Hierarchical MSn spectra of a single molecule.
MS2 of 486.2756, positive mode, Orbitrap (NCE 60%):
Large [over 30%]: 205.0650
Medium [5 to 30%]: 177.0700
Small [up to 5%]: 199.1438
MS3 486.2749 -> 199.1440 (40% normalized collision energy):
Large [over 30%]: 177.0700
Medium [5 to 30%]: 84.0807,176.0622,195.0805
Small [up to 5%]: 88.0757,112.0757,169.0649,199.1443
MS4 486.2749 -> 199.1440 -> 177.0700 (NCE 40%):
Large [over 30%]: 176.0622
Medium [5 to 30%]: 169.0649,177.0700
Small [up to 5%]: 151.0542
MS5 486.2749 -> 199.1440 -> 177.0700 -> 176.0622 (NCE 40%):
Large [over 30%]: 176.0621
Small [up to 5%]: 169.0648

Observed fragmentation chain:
C30H36N3O3+ -(C20H17NO)-> C10H19N2O2+
adduct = [M+H]+
formula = C30H35N3O3
smiles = O=C(c1c2ccccc2cc2ccccc12)N1CCC(N2CCCC(C(=O)N3CCOCC3)C2)CC1
